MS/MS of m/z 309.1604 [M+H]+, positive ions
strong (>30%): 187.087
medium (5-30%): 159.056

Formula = C19H20N2O2
Fragments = 187.087 C11H11N2O+; 159.056 C9H7N2O+
Smiles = Cc1ccc(C)c(OCCCn2ncc3ccccc3c2=O)c1
Instrument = Bruker timsTOF Pro 2
Collision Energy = 20 eV
Ccs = 173.7
